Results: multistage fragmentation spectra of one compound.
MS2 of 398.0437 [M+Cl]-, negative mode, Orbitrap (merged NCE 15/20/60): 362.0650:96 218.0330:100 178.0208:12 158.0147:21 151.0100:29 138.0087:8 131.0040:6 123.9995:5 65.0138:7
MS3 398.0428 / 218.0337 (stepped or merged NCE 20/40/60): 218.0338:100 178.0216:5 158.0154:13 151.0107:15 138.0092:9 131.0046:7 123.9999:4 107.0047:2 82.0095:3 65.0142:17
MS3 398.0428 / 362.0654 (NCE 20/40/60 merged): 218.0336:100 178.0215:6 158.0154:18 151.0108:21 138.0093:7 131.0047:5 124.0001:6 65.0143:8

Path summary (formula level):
C16H9ClF4N5O-, minus C8H5ClN2O gives C8H4F4N3-
C16H9ClF4N5O-, minus ClH gives C16H8F4N5O-
FORMULA: C16H9F4N5O
SMILES: c1(C(=O)Nc2ccc(C#N)cc2)cc2nc(C(F)F)cc(C(F)F)n2n1
